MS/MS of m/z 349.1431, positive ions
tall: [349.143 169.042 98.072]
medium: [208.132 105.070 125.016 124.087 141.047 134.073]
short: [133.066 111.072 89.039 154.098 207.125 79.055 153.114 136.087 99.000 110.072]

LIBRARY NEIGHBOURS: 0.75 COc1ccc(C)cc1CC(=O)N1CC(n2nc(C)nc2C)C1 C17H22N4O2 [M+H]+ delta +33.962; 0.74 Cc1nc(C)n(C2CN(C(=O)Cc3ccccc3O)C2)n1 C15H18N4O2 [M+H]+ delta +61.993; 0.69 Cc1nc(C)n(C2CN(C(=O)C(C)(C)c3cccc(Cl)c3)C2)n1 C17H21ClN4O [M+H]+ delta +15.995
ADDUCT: [M+H]+
CANDIDATE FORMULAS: C17H21ClN4O2 (+1.5 ppm), C14H22ClFN4O3 (-1.8 ppm), C12H21ClF4N4O (+5.2 ppm), C20H17FN4O (-8.1 ppm); 82 CHNOPSFCl formulas within 10 ppm
FORMULA: C17H21ClN4O2
FRAGMENTS: 169.042 C9H10ClO+, 105.070 C8H9+, 98.072 C4H8N3+
DIAGNOSTIC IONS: 125.016 = chlorobenzyl
GROUPS: amide, benzene ring, aryl chloride
SMILES: Cc1ccc(Cl)c(OC(C)C(=O)N2CC(n3nc(C)nc3C)C2)c1
INSTRUMENT: Bruker timsTOF Pro 2
COLLISION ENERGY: stepped 20/40/60 eV
CCS: 182.8
